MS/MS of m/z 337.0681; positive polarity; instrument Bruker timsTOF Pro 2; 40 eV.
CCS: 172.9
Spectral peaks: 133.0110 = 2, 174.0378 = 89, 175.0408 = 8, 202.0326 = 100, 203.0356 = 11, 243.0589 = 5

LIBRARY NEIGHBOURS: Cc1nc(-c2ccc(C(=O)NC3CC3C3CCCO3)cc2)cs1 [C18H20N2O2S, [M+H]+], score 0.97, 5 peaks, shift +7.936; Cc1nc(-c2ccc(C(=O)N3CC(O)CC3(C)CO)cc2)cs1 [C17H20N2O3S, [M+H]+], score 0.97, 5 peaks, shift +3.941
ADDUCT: [M+H]+
FORMULA: C15H16N2O3S2
FRAGMENTS: 243.0589 C13H11N2OS+, 202.0326 C11H8NOS+, 174.0378 C10H8NS+
GROUPS: amide; sulfone; benzene ring; thiazole
NAME: N-(1,1-dioxo-1lambda6-thiolan-3-yl)-3-(2-methyl-1,3-thiazol-4-yl)benzamide
SMILES: Cc1nc(-c2cccc(C(=O)NC3CCS(=O)(=O)C3)c2)cs1
